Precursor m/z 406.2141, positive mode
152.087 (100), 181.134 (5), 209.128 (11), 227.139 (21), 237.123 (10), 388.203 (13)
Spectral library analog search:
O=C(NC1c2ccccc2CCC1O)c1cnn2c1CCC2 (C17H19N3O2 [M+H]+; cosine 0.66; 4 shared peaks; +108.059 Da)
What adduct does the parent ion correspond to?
[M+H]+
What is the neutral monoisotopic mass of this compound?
405.2064
Which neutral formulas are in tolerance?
C21H28FN3O4 (+1.1 ppm), C15H32N7O2PS (-1.9 ppm), C18H35ClF3NOS (-2.9 ppm), C15H29FN7O3P (+3.6 ppm), C19H33F2N3S2 (-3.9 ppm); 41 CHNOPSFCl formulas within 5 ppm
Which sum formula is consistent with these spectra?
C21H28FN3O4
Which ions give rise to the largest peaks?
388.203 C21H27FN3O3+; 237.123 C12H17N2O3+; 209.128 C11H17N2O2+; 181.134 C10H17N2O+; 152.087 C9H11FN+
Which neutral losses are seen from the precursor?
H2O (water) to 388.203
Structure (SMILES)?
CC1CC(C)CC2(C1)NC(=O)N(CC(=O)NC(C)C(O)c1ccc(F)cc1)C2=O
Instrument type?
Orbitrap ID-X
Which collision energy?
20% (normalized)
